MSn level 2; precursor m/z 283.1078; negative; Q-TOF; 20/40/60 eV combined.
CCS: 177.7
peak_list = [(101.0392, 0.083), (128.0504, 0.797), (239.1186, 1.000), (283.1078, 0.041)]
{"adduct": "[M-H]-", "formula": "C16H16N2O3", "groups": "carboxylic acid; amide; benzene ring; pyridine; pyrrolidine", "smiles": "O=C(O)CC1CCCN1C(=O)c1cncc2ccccc12"}
